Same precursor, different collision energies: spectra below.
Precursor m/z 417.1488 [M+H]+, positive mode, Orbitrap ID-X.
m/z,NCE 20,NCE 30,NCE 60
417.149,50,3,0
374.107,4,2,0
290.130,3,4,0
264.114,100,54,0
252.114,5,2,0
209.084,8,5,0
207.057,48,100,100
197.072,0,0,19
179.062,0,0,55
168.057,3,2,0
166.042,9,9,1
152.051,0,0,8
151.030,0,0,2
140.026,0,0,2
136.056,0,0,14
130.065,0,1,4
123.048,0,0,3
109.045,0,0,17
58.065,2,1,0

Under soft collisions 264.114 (C13H15FN3O2+) leads; under hard collisions 207.057 (C10H8FN2O2+) leads.
{"fragments": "264.114 C13H15FN3O2+; 207.057 C10H8FN2O2+; 179.062 C9H8FN2O+; 136.056 C8H7FN+; 109.045 C7H6F+", "formula": "C21H22ClFN4O2", "smiles": "O=C(c1cc(N2CCNC2=O)ccc1F)N1CCCN(c2ccccc2Cl)CC1"}
